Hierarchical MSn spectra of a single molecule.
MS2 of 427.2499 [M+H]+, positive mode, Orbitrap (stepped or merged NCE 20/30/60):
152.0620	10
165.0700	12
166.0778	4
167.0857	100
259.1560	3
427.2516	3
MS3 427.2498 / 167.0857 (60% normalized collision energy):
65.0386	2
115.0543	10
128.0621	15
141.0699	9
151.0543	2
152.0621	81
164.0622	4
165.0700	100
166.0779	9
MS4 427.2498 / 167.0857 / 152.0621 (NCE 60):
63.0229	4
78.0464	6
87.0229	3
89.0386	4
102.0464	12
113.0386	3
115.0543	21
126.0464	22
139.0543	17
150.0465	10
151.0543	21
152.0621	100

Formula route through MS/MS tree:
C27H31N4O+, minus C14H20N4O gives C13H11+, minus CH3 gives C12H8+
Question: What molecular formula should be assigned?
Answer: C27H30N4O
Question: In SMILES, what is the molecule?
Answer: O=c1[nH]c2ccccc2n1CCCN1CCN(C(c2ccccc2)c2ccccc2)CC1
Question: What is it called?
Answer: oxatomide
